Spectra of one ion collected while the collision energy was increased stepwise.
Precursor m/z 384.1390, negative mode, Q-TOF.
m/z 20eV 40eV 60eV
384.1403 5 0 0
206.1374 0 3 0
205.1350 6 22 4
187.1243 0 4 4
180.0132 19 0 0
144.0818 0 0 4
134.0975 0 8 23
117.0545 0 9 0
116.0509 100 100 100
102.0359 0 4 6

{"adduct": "[M-H]-", "fragments": "205.1350 C12H17N2O-, 180.0132 C8H6NO2S-, 134.0975 C9H12N-, 116.0509 C8H6N-", "formula": "C20H23N3O3S", "smiles": "Cc1cc(C)c(NC(=O)CN(C)S(=O)(=O)Cc2ccc(C#N)cc2)c(C)c1"}
